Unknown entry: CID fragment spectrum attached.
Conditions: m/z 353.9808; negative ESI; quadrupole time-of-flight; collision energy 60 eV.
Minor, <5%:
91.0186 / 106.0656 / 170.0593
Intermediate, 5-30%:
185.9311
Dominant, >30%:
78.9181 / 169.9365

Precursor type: [M-H]-. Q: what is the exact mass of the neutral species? 354.9878. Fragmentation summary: 169.9365 C6H3BrO-, 78.9181 Br-. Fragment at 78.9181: Br-. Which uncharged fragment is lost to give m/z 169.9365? C8H10NO2S. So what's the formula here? C14H14BrNO3S. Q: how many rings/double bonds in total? 8. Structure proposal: COc1cc(S(=O)(=O)Nc2ccccc2C)ccc1Br. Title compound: 4-bromo-3-methoxy-N-(2-methylphenyl)benzene-1-sulfonamide.
